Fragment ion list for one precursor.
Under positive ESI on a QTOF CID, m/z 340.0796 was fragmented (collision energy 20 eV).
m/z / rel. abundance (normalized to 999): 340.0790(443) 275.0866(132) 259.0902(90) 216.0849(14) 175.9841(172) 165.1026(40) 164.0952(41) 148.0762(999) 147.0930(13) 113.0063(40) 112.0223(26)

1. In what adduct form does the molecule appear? [M+H]+
2. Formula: C14H17N3O3S2
3. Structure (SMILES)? CN(C)c1ccc(C(=O)NCc2ccc(S(N)(=O)=O)s2)cc1
